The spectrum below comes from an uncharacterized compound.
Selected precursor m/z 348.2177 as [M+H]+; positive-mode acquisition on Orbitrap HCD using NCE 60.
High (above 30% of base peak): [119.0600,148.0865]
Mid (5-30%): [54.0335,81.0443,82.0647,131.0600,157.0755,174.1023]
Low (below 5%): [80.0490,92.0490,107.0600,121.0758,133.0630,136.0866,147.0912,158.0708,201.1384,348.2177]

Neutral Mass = 347.2110
Precursor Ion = C21H26N5+
Fragments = 174.1023 C10H12N3+, 157.0755 C10H9N2+, 148.0865 C8H10N3+, 133.0630 C7H7N3+, 131.0600 C8H7N2+, 119.0600 C7H7N2+, 81.0443 C4H5N2+, 54.0335 C3H4N+
Formula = C21H25N5
Rdbe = 12
Groups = benzene ring, imidazole, pyrimidine
Smiles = CC(C)(C)c1nc2ccccc2n1C1CN(c2ccnc(C3CC3)n2)C1
